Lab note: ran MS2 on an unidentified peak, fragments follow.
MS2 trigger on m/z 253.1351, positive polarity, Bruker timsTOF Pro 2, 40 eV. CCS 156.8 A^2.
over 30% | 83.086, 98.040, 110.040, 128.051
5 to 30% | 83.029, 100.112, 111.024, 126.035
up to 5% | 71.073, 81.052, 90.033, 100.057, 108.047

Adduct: [M+H]+
Neutral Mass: 252.1274
Precursor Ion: C13H18FN2O2+
Fragments: 110.040 C6H5FN+, 100.112 C6H14N+, 83.086 C6H11+
Formula: C13H17FN2O2
Rdbe: 6
Groups: alcohol, aniline nitrogen, benzene ring, aryl fluoride
Smiles: c12ccc(F)cc1oc(NCC(C)(O)C(C)C)n2
